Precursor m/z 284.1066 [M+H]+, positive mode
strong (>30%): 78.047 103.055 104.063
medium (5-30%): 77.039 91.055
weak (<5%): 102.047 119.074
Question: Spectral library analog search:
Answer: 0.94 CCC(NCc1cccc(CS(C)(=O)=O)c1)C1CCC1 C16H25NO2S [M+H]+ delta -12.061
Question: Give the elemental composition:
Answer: C12H17N3O3S
Question: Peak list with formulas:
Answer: 104.063 C8H8+; 103.055 C8H7+; 78.047 C6H6+
Question: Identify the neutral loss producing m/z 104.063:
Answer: C4H10N3O3S
Question: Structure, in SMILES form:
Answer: NS(=O)(=O)Cc1ccc(CNC(=O)N2CCC2)cc1
Question: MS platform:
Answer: Bruker timsTOF Pro 2
Question: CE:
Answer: 60 eV
Question: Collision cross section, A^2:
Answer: 165.2
